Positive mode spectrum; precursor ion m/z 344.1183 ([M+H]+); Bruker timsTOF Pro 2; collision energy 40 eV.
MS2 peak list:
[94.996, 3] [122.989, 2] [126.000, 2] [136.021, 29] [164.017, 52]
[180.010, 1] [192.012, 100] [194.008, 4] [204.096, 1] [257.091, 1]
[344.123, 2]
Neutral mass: 343.1103. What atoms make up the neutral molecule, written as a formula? C16H17N5O2S. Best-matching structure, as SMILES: CCc1nnc2n1CCN(C(=O)c1coc(-c3csc(C)n3)c1)C2.
